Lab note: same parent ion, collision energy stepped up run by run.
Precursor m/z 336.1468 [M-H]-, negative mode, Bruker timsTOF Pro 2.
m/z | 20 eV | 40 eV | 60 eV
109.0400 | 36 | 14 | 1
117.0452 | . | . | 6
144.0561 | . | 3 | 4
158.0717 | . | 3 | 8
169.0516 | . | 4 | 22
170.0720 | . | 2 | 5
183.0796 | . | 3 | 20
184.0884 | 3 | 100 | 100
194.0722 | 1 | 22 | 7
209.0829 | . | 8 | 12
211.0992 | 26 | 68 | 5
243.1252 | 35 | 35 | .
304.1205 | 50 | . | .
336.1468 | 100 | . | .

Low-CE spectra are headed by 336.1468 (C18H18N5O2-); high-CE spectra are headed by 184.0884 (C11H10N3-).
Label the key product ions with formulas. 304.1205 C17H14N5O-; 243.1252 C13H15N4O-; 211.0992 C12H11N4-; 209.0829 C12H9N4-; 194.0722 C12H8N3-; 184.0884 C11H10N3-; 169.0516 C9H5N4-; 109.0400 C5H5N2O-. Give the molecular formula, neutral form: C18H19N5O2. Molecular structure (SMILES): COC1CC(c2nc(-c3cccnc3)c[nH]2)N(C(=O)c2ccc[nH]2)C1. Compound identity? 3-{2-[(2S,4R)-4-methoxy-1-(1H-pyrrole-2-carbonyl)pyrrolidin-2-yl]-1H-imidazol-4-yl}pyridine.
